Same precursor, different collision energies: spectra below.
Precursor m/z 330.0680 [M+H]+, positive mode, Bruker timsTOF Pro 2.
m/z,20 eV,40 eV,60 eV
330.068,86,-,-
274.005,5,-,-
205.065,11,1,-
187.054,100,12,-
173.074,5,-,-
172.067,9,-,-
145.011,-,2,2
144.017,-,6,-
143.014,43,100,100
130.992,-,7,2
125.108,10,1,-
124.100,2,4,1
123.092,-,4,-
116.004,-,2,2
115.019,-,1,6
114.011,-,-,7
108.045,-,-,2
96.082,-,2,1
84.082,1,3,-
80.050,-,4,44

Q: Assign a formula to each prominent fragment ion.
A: 187.054 C7H11N2O2S+; 125.108 C7H13N2+; 80.050 C5H6N+
Q: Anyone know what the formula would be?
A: C13H16ClN3O3S
Q: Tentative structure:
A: c1(O)ccc(Cl)c(NS(=O)(=O)c2cn(CC(C)C)cn2)c1
